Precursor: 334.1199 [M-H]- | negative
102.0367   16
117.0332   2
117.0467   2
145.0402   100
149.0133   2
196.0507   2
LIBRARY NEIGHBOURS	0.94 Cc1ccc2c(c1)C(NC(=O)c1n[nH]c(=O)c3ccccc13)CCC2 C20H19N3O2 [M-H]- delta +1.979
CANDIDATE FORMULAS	C19H17N3O3 (+0.6 ppm), C9H15F2N9O3 (+1.7 ppm), C7H17F4N9S (+2.4 ppm), C16H24ClF2NS (-4.3 ppm); 61 CHNOPSFCl formulas within 10 ppm
FORMULA	C19H17N3O3
PRECURSOR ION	C19H16N3O3-
FRAGMENTS	145.0402 C8H5N2O-; 102.0367 C7H4N-
SMILES	CC1COc2ccccc2CN1C(=O)c1n[nH]c(=O)c2ccccc12
INSTRUMENT	Bruker timsTOF Pro 2
COLLISION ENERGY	60 eV
CCS	180.7
